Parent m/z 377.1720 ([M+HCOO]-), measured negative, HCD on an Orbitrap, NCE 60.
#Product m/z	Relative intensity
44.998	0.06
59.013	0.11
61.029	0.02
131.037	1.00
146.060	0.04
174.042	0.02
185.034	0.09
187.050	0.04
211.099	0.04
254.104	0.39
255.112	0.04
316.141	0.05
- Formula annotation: C18H24N2O4
- Compound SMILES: COc1ccc2cc(C(=O)NCC3(OCCO)CCCC3)[nH]c2c1
- Compound: N-((1-(2-hydroxyethoxy)cyclopentyl)methyl)-6-methoxy-1H-indole-2-carboxamide
